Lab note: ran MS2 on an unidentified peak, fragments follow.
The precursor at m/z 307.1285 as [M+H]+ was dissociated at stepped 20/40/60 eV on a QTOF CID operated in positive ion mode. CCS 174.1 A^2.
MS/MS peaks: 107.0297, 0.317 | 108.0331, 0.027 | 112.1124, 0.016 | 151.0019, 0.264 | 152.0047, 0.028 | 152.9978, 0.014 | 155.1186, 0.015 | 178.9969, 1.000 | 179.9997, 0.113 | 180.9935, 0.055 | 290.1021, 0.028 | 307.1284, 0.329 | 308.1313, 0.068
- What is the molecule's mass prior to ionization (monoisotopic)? 306.1202
- Identify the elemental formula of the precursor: C16H20FN2OS+
- Fragmentation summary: 178.9969 C9H4FOS+; 151.0019 C8H4FS+
- Looking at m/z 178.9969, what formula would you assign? C9H4FOS+
- Single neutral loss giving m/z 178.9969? C7H16N2
- What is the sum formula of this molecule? C16H19FN2OS
- double_bond_equivalents: 8
- Substructures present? amide, primary amine, benzene ring, piperidine, thiophene, aryl fluoride
- SMILES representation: NCCC1CCN(C(=O)c2cc3ccc(F)cc3s2)CC1
